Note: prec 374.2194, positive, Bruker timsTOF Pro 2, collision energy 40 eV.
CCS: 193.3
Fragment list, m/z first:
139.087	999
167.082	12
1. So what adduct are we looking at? [M+H]+
2. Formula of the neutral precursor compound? C19H27N5O3
3. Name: 1-{2-[4-(3-cyclobutyl-1,2,4-oxadiazol-5-yl)piperidin-1-yl]-2-oxoethyl}-3-cyclopropylimidazolidin-2-one
4. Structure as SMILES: O=C(CN1CCN(C2CC2)C1=O)N1CCC(c2nc(C3CCC3)no2)CC1
